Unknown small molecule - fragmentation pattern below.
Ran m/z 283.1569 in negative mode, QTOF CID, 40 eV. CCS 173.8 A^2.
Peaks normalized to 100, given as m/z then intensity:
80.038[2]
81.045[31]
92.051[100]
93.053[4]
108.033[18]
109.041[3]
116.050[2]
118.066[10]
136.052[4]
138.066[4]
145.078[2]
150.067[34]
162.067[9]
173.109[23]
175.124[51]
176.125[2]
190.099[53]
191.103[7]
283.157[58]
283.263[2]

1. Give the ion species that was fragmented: [M-H]-
2. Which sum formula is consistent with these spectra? C16H20N4O
3. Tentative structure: Cc1[nH]ncc1C(=O)N1CCCC(Nc2ccccc2)C1
4. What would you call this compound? 1-(5-methyl-1H-pyrazole-4-carbonyl)-N-phenylpiperidin-3-amine
